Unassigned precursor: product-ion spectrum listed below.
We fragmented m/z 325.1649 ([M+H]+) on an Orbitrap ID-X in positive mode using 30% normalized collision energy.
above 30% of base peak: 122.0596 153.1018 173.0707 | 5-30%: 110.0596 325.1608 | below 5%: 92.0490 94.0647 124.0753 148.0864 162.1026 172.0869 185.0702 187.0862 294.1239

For [M+H]+ the neutral molecule weighs 325.1649 - 1.0073 = 324.1576.
Against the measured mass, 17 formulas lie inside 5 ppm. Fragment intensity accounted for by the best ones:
C13H21ClN8 -0.5 ppm, 51%
C11H17FN10O +1.7 ppm, 99%
C18H20N4O2 -3.1 ppm, 100%
C9H22FN8O2P -3.4 ppm, 99%
Record: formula C18H20N4O2; mass accuracy -3.1 ppm; RDBE 11; chosen by fragment support.
Identify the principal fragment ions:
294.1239 C17H16N3O2+, loss of methylamine (CH5N)
173.0707 C10H9N2O+, loss of C8H12N2O
172.0869 C10H10N3+, loss of C8H11NO2
153.1018 C8H13N2O+, loss of C10H8N2O
122.0596 C7H8NO+, loss of C11H13N3O
110.0596 C6H8NO+, loss of C12H13N3O
Matched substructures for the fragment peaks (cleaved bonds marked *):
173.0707 *C(=O)CCc1nc2ccccc2[nH]1
153.1018 *N(C)Cc1cccnc1OC
122.0596 *Cc1cccnc1OC
110.0596 *c1cccnc1OC
Assigned: 3-(1H-1,3-BENZODIAZOL-2-YL)-N-[(2-METHOXYPYRIDIN-3-YL)METHYL]-N-METHYLPROPANAMIDE / C18H20N4O2 / COc1ncccc1CN(C)C(=O)CCc1nc2ccccc2[nH]1
